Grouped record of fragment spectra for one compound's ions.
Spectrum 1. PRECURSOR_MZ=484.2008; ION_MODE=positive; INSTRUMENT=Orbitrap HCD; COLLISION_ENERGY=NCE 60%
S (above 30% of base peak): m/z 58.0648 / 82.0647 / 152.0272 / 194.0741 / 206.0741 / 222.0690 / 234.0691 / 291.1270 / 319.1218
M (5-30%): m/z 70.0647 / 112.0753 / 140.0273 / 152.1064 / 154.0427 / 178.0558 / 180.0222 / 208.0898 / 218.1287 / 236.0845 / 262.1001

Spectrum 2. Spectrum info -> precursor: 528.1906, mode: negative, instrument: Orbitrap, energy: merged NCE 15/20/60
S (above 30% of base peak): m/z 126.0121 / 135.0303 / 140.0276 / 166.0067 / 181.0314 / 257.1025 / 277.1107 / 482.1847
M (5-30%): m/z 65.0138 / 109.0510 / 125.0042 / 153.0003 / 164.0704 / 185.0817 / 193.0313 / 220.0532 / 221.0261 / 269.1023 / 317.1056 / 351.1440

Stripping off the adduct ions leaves 483.1935 from 484.2008 as [M+H]+, 483.1924 from 528.1906 as [M+HCOO]-.
1. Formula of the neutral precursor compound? C24H29N5O4S
2. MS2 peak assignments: from the [M+HCOO]- precursor, 482.1847 C24H28N5O4S-, 166.0067 C6H4N3OS-, 140.0276 C5H6N3S-, 126.0121 C4H4N3S-
3. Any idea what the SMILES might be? CCOC(=O)c1ccc(NC(=O)CSc2cc(N3CCC(C(=O)NC4CC4)CC3)ncn2)cc1
4. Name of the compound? ETHYL 4-[2-({6-[4-(CYCLOPROPYLCARBAMOYL)PIPERIDIN-1-YL]PYRIMIDIN-4-YL}SULFANYL)ACETAMIDO]BENZOATE
